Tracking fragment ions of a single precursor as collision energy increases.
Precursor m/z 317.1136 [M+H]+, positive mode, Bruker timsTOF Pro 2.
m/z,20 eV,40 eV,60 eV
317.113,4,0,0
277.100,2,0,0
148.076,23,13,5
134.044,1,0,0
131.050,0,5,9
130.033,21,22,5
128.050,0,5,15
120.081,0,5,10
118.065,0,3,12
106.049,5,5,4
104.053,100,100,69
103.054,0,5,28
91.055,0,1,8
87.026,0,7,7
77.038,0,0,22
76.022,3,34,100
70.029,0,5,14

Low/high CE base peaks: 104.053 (C4H10NS+) / 76.022 (C2H6NS+).
Question: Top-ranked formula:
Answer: C14H18F2N2O2S
Question: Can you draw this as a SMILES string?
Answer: O=C(NCCc1ccccc1OC(F)F)N1CCSCC1
